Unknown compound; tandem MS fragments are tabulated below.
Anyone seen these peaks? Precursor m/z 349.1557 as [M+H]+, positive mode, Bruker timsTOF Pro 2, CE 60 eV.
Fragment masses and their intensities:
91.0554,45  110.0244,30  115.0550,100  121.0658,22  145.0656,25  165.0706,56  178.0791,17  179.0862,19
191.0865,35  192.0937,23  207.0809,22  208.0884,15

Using [M+H]+, the arithmetic 349.1557 - 1.0073 gives 348.1484 Da for M.
The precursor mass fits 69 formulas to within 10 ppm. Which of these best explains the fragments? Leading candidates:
C12H22FN6O3P +2.6 ppm, 100%
C21H20N2O3 +3.0 ppm, 100%
C11H18F2N8O3 +4.1 ppm, 100%
Tie-break: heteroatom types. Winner C21H20N2O3 (+3.0 ppm, RDBE 13); runner-up C11H18F2N8O3 needs more element kinds.
Interpreting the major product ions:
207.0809 C15H11O+, loss of C6H10N2O2
192.0937 C15H12+, loss of C6H9N2O3
191.0865 C15H11+, loss of C6H10N2O3
165.0706 C13H9+, loss of C8H12N2O3
145.0656 C10H9O+, loss of C11H12N2O2
121.0658 C8H9O+, loss of C13H12N2O2; methoxybenzyl
115.0550 C9H7+, loss of C12H14N2O3
110.0244 C5H4NO2+, loss of C16H17NO
91.0554 C7H7+, loss of C14H14N2O3; benzyl/tropylium
For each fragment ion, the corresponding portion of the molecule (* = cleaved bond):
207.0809 *c1cc(OC)ccc1CC(*)c1ccccc1
110.0244 *C(=O)c1ncoc1C
91.0554 *C(*)c1ccccc1
The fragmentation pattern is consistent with COc1ccc2c(c1)CN(C(=O)c1ncoc1C)C(c1ccccc1)C2, formula C21H20N2O3.
